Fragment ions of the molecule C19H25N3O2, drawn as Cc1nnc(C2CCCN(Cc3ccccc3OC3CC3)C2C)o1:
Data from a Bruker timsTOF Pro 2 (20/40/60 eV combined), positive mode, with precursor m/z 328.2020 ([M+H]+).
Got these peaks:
dominant [over 30%]: m/z 91.0552; 147.0812; 328.2023
intermediate [5 to 30%]: m/z 107.0499; 119.0863; 131.0499; 132.0575
minor [up to 5%]: m/z 77.0398; 103.0549; 117.0708; 119.0501; 127.0552; 128.0626; 129.0704
Collision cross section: 175.3
